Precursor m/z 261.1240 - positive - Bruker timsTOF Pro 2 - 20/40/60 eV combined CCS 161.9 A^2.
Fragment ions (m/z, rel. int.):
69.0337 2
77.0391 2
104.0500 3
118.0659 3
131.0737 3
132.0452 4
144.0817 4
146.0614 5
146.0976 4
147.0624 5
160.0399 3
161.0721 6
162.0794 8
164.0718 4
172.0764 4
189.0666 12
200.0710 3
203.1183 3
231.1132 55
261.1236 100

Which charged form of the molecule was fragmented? [M+H]+. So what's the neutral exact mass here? 260.1161. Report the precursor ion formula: C14H17N2O3+. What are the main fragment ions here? 231.1132 C13H15N2O2+; 189.0666 C10H9N2O2+; 172.0764 C11H10NO+; 162.0794 C9H10N2O+; 161.0721 C9H9N2O+; 146.0976 C10H12N+; 146.0614 C9H8NO+; 132.0452 C8H6NO+. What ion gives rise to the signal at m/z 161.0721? C9H9N2O+. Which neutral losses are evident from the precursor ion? CH2O (formaldehyde) to 231.1132. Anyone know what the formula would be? C14H16N2O3. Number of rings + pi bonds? 8. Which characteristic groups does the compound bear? amide; lactam; benzene ring. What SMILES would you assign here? CN1Cc2c(NC(=O)C3(C)COC3)cccc2C1=O.
